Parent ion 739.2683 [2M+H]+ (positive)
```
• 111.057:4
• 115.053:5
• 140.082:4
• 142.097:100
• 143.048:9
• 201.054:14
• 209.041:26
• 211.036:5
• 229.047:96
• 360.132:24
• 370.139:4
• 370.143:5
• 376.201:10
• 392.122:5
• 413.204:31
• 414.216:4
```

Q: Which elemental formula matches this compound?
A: C17H18F3N3O3
Q: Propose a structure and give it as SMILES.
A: O=C(C1CC1c1ccc(OC(F)(F)F)cc1)N1CCN2C(=O)NCC2C1
Q: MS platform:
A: Bruker timsTOF Pro 2
Q: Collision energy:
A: 60 eV
Q: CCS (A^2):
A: 266.6
